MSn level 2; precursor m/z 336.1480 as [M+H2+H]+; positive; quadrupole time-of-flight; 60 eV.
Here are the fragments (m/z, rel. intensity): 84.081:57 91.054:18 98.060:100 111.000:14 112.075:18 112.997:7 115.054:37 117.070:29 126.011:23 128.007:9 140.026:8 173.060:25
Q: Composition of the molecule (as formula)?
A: C15H19N5O2S
Q: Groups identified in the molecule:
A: amide, lactam, pyrazole, thiazole
Q: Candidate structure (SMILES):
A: CCc1ncsc1C(=O)NC1CCCN(c2ccn(C)n2)C1=O
